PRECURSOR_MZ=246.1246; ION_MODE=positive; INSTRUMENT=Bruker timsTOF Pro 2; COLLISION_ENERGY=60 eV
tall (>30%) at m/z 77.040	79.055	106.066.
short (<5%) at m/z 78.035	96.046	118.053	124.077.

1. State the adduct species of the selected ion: [M+H]+
2. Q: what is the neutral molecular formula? C13H15N3O2
3. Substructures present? amide; pyridine
4. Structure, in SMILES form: CCc1ccnc(C(=O)NCc2cnoc2C)c1
